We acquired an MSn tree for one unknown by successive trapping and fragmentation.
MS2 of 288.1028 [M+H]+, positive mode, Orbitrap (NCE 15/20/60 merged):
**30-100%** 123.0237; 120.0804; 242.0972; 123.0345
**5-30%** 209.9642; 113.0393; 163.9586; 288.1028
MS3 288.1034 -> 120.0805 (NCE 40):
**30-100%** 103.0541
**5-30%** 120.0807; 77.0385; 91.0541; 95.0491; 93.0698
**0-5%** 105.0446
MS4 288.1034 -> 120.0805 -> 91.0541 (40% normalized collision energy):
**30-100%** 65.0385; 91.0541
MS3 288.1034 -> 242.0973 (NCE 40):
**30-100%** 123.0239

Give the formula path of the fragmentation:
C16H15FNO3+ -(C8H5FO3)-> C8H10N+ -(CH3N)-> C7H7+
C16H15FNO3+ -(CH2O2)-> C15H13FNO+
Neutral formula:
C16H14FNO3
Molecular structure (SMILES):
c1ccccc1CC(NC(=O)c1ccc(F)cc1)C(=O)O
